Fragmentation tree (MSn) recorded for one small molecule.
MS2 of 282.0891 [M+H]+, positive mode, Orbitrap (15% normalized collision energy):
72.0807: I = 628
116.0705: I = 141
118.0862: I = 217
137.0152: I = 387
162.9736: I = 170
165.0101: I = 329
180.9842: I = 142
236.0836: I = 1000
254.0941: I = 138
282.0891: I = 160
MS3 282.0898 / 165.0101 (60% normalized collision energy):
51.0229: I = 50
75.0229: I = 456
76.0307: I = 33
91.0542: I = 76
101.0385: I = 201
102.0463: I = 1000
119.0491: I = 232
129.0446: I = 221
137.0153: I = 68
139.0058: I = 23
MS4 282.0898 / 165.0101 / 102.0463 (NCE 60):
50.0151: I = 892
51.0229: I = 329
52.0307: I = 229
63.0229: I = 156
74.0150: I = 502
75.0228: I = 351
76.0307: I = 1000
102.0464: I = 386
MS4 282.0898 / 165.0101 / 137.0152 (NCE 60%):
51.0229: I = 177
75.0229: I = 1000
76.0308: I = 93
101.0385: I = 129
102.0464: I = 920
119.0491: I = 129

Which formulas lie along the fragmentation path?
C14H17ClNO3+, minus C5H11NO2 gives C9H6ClO+, minus CClO gives C8H6+
C14H17ClNO3+, minus C5H11NO2 gives C9H6ClO+, minus CO gives C8H6Cl+
{"formula": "C14H16ClNO3", "smiles": "CC(C)C(NC(=O)C1Cc2ccc(Cl)cc21)C(=O)O"}
